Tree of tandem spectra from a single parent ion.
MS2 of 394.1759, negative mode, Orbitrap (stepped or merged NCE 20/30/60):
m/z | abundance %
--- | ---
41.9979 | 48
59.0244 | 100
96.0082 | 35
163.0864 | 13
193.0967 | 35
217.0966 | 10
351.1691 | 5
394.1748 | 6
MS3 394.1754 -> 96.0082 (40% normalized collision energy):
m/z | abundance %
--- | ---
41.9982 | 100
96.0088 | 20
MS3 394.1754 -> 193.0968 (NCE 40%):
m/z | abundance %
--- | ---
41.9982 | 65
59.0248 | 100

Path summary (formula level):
C22H24N3O4- -(C18H22N2O2)-> C4H2NO2-
C22H24N3O4- -(C12H11NO2)-> C10H13N2O2-
ADDUCT	[M-H]-
FORMULA	C22H25N3O4
CLASS	Organoheterocyclic compounds > Azolidines
SMILES	O=C(CC1NC(=O)N(CCc2ccccc2)C1=O)NC(CO)Cc1ccccc1
